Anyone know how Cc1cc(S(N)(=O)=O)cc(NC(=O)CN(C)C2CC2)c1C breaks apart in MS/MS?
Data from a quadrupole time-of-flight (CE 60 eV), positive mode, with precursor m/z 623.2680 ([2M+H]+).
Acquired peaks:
strong (>30%): 84.082
medium (5-30%): 160.074 69.059
weak (<5%): 224.074
Collision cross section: 235.3
